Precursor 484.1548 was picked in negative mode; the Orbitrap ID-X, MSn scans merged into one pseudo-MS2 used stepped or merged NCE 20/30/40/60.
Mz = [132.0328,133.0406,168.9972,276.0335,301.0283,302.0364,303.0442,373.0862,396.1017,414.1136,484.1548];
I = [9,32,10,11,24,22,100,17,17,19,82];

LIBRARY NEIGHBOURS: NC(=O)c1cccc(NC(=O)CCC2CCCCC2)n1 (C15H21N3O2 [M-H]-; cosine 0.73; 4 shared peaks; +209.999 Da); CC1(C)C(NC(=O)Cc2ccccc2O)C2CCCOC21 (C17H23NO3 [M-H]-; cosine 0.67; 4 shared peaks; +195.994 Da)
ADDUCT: [M-H]-
CANDIDATE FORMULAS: C24H25ClFN5O3 (-1.9 ppm), C12H27F3N7O8P (+2.0 ppm), C21H28FN3O7S (-2.3 ppm), C13H30ClF2N7O6S (-2.9 ppm); 154 CHNOPSFCl formulas within 5 ppm
FORMULA: C24H25ClFN5O3
FRAGMENTS: 414.1136 C20H18ClFN5O2-; 373.0862 C21H14ClN4O-
RDBE: 14
CLASS: Benzodiazines
NAME: Afatinib
SMILES: CN(C)CC=CC(=O)Nc1cc2c(Nc3ccc(F)c(Cl)c3)ncnc2cc1OC1CCOC1
